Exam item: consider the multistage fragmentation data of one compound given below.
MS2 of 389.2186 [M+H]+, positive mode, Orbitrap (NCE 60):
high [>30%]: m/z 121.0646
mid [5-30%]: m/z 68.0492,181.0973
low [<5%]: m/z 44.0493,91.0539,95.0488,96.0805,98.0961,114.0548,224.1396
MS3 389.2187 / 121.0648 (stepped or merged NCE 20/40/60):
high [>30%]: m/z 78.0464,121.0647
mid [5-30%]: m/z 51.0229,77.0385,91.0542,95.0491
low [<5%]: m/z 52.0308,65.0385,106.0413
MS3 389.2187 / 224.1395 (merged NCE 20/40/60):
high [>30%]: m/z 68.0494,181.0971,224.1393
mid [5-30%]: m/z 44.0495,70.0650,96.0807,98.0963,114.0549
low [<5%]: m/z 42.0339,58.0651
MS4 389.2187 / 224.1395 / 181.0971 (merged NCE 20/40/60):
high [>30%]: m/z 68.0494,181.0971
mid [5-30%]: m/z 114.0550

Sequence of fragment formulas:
C20H29N4O4+, minus C12H20N4O3 gives C8H9O+
C20H29N4O4+, minus C9H11NO2 gives C11H18N3O2+, minus C2H5N gives C9H13N2O2+
Formula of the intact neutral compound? C20H28N4O4
Molecular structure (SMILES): COc1ccc(CNC(=O)CN2CCC(N3C(=O)OC4CNCC43)CC2)cc1
